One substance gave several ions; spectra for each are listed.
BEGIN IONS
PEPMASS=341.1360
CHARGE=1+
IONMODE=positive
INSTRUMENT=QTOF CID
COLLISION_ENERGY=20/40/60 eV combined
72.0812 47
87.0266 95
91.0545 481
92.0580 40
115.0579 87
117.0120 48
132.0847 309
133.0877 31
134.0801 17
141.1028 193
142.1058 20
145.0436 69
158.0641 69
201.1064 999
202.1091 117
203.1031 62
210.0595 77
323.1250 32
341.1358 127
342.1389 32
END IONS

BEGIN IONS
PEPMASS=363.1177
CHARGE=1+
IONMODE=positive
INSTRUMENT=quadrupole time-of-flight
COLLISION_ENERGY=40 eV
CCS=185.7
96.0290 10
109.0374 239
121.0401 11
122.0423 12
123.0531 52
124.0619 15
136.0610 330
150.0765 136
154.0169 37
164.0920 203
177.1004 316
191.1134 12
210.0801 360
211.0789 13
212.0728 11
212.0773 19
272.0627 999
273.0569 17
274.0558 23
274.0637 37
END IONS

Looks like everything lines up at 340.1287 from 341.1360 as [M+H]+; 340.1285 from 363.1177 as [M+Na]+ neutral.
Suggest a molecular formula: C16H24N2O2S2
Fragment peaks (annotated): from the [M+H]+ precursor, 201.1064 C9H17N2OS+, 141.1028 C7H13N2O+, 132.0847 C6H14NS+, 91.0545 C7H7+, 87.0266 C4H7S+
Propose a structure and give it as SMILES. CC1(C)CN(C(=O)NCCS(=O)Cc2ccccc2)CCS1
